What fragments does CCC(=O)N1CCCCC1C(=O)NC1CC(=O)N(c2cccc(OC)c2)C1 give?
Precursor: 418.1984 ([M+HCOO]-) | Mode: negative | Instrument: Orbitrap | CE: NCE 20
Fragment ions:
  44.9977(8)
  165.1026(4) C9H13N2O-
  183.1131(3) C9H15N2O2-
  188.0709(2) C11H10NO2-
  316.1661(15) C17H22N3O3-
  372.1924(100) C20H26N3O4-
